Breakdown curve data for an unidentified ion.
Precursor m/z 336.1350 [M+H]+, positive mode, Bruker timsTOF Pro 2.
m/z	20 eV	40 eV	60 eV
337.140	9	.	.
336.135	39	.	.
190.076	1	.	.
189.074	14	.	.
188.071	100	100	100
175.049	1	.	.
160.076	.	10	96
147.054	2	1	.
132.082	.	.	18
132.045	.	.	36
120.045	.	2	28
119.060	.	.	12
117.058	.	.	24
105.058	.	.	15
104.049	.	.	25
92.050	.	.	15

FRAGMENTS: 188.071 C11H10NO2+, 160.076 C10H10NO+, 132.082 C9H10N+, 132.045 C8H6NO+, 120.045 C7H6NO+, 119.060 C7H7N2+, 117.058 C8H7N+, 105.058 C7H7N+
FORMULA: C19H17N3O3
SMILES: O=C1CN(C(=O)c2ccc(N3CCCC3=O)cc2)c2ccccc2N1
